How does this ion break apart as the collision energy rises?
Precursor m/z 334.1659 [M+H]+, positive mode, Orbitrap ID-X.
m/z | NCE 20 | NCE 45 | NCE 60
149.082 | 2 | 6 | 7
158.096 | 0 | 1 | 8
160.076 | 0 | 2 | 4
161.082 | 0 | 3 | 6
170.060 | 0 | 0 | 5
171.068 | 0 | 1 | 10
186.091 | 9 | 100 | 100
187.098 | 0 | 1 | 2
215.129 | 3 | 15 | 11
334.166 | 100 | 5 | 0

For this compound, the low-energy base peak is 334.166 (C19H20N5O+) and the high-energy base peak is 186.091 (C12H12NO+).
Formula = C19H19N5O
Smiles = C1CCN(c2nc3cccnc3n2C)CC1c1nc2ccccc2o1
Name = 2-(1-{3-methyl-3H-imidazo[4,5-b]pyridin-2-yl}piperidin-3-yl)-1,3-benzoxazole
